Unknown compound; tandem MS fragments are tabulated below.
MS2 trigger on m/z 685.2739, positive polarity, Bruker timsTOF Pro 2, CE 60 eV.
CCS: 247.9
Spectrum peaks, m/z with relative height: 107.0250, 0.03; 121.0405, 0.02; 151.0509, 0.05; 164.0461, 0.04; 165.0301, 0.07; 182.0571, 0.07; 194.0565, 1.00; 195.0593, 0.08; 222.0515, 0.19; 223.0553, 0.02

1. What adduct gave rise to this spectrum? [2M+H]+
2. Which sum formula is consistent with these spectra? C17H18N4O4
3. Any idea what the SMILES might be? CCc1ccccc1NC(=O)Cn1c(=O)c(C#N)cn(CCO)c1=O
